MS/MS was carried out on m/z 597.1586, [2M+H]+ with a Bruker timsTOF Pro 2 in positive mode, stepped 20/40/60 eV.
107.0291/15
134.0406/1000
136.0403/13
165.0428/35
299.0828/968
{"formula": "C16H11FN2O3", "fragments": "299.0828 C16H12FN2O3+, 134.0406 C8H5FN+", "smiles": "N#Cc1cc(COc2cccc3c2NC(=O)CO3)ccc1F"}
